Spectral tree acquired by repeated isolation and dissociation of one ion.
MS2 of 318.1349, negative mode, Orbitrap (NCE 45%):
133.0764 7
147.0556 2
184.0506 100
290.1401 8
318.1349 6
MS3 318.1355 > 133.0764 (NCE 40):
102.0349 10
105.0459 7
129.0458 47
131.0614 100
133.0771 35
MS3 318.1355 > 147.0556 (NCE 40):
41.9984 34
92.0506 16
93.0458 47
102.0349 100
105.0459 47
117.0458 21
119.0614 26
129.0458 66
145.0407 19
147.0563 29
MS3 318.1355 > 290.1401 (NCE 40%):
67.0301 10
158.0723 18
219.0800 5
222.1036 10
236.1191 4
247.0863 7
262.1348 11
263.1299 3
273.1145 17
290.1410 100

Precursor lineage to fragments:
C18H16N5O- -(C10H7N3O)-> C8H9N2-
C18H16N5O- -(C10H9N3)-> C8H7N2O-
C18H16N5O- -(CO)-> C17H16N5-
Which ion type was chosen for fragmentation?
[M-H]-
Proposed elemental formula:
C18H17N5O
Structure, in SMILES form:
O=C(Nc1cccc(-c2ccn[nH]2)c1)c1ncnc2c1CCCC2
